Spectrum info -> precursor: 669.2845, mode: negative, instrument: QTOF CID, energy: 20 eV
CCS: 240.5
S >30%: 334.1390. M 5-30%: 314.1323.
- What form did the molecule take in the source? [2M-H]-
- Elemental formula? C14H20F3N3O3
- Moieties: carboxylic acid, amide, imidazole, trifluoromethyl
- Write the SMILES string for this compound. CC(C)CC(NC(=O)CC(c1nccn1C)C(F)(F)F)C(=O)O
